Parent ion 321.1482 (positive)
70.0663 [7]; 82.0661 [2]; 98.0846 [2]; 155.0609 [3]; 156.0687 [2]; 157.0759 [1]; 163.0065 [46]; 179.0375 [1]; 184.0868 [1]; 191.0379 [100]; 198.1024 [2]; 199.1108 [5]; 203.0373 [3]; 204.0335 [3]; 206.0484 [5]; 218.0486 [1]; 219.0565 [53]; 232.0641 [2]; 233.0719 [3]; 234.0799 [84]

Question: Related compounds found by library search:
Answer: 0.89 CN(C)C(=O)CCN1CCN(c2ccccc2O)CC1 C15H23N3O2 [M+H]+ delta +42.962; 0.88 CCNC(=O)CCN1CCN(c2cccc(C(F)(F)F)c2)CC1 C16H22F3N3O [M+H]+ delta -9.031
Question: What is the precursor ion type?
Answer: [M+H]+
Question: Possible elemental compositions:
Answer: C16H21ClN4O (+1.7 ppm), C16H29ClS2 (+3.1 ppm), C8H19F3N6O4 (-3.3 ppm); 43 CHNOPSFCl formulas within 10 ppm
Question: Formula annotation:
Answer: C16H21ClN4O
Question: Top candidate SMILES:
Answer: CN(C)C(=O)CCN1CCN(c2ccc(C#N)cc2Cl)CC1
Question: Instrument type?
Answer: Bruker timsTOF Pro 2
Question: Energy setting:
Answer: 40 eV
Question: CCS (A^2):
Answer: 182.0
